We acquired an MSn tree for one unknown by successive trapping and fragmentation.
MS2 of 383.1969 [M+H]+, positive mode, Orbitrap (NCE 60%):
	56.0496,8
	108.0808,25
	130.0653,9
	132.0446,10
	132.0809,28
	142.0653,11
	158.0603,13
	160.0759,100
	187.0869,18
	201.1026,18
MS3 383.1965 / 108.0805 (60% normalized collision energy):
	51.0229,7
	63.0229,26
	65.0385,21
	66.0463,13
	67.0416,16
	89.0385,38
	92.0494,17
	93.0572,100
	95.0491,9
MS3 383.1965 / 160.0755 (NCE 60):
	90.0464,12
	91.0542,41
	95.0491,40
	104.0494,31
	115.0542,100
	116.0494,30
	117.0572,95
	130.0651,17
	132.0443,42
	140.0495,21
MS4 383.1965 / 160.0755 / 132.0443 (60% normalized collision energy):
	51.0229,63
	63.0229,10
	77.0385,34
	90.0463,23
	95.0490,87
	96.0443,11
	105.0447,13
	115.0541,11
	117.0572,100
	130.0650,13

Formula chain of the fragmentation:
C22H27N2O4+, minus C15H17NO4 gives C7H10N+
C22H27N2O4+, minus C12H17NO3 gives C10H10NO+, minus C2H4 gives C8H6NO+
Which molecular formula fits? C22H26N2O4. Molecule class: Indolizidines. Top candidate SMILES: C=CC1CN2CCC3(C(=O)Nc4ccccc43)C2CC1C(=COC)C(=O)OC. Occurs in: Uncaria rhynchophylla, Uncaria sinensis, Mitragyna speciosa and others.
